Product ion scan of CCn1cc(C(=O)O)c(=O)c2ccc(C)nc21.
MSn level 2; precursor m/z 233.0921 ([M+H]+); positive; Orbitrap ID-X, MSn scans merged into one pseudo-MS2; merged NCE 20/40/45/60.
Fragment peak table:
51.0229 40
53.0385 76
77.0385 58
95.0491 101
96.0443 44
104.0494 492
131.0603 342
159.0552 599
187.0501 933
205.0607 510
215.0814 77
233.0918 999
